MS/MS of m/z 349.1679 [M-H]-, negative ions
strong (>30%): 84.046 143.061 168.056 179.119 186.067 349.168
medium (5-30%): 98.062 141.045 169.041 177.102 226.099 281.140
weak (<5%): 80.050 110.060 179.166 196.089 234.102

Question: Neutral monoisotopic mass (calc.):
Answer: 350.1743
Question: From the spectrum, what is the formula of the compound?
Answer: C20H22N4O2
Question: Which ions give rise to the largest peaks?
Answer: 186.067 C10H8N3O-; 179.119 C10H15N2O-; 168.056 C10H6N3-; 143.061 C9H7N2-; 84.046 C4H6NO-
Question: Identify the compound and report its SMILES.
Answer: O=C(C1CC1)N1CC2CCC(C1)N2C(=O)c1ccccc1-c1ncc[nH]1
Question: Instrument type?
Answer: Bruker timsTOF Pro 2
Question: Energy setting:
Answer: 40 eV
Question: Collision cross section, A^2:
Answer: 183.8
